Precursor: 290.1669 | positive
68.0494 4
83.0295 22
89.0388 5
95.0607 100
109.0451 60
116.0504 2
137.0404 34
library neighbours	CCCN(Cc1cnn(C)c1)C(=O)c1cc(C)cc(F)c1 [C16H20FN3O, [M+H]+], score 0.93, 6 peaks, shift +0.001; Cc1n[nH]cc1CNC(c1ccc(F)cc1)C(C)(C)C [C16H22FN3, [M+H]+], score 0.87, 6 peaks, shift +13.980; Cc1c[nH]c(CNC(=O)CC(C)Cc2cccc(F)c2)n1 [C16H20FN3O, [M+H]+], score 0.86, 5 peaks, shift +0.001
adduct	[M+H]+
formula	C16H20FN3O
precursor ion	C16H21FN3O+
fragments	137.0404 C8H6FO+, 109.0451 C7H6F+, 95.0607 C5H7N2+
groups	amide; benzene ring; pyrazole; aryl fluoride
smiles	CCCN(Cc1cnn(C)c1)C(=O)c1cccc(C)c1F
name	2-fluoro-3-methyl-N-[(1-methyl-1H-pyrazol-4-yl)methyl]-N-propylbenzamide
instrument	Bruker timsTOF Pro 2
collision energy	60 eV
ccs	173.6
